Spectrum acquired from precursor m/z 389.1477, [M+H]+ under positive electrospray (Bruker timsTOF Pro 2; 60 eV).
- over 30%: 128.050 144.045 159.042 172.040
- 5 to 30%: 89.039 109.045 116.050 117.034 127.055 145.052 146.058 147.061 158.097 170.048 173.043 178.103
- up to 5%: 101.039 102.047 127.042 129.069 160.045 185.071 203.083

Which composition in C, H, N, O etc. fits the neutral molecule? C21H19F3N2O2
2D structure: c1[nH]c(=O)c2ccccc2c1C(=O)N(C)C(C)Cc1ccccc1C(F)(F)F
